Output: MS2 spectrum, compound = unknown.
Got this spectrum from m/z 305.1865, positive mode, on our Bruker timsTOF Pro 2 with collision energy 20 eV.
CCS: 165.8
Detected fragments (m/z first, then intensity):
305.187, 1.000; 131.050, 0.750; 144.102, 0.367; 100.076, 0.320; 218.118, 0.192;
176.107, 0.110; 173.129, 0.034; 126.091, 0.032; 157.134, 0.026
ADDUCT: [M+H]+
FORMULA: C17H24N2O3
SMILES: CN(Cc1coc2ccccc12)CC(O)CN1CCOCC1
